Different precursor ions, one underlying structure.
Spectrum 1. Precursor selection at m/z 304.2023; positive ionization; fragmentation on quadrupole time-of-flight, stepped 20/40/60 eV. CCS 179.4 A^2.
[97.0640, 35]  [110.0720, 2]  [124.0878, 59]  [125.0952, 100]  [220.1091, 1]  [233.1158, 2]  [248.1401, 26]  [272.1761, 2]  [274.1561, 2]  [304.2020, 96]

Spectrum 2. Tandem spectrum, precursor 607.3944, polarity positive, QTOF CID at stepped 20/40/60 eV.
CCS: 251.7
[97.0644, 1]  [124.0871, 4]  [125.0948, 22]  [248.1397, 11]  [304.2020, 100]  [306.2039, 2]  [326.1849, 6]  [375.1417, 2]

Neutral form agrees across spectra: 303.1950 from 304.2023 as [M+H]+; 303.1936 from 607.3944 as [2M+H]+.
Which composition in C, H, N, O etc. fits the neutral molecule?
C17H25N3O2
Annotate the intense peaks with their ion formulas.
from the [M+H]+ precursor, 248.1401 C13H18N3O2+; 124.0878 C6H10N3+; 97.0640 C6H9O+
Molecular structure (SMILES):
C(C)(C)(C)c1cc(OC)ccc1OCc1nnc(C)n1CC
